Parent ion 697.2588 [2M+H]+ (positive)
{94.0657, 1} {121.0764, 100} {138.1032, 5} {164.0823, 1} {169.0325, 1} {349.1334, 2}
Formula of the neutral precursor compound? C16H20N4O3S. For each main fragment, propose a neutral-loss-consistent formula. 138.1032 C7H12N3+, 121.0764 C7H9N2+. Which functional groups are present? sulfone; urea; benzene ring; pyrazole. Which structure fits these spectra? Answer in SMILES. CS(=O)(=O)c1ccc(CNC(=O)NC2CCCc3cn[nH]c32)cc1. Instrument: Bruker timsTOF Pro 2. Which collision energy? 60 eV. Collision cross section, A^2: 234.6.
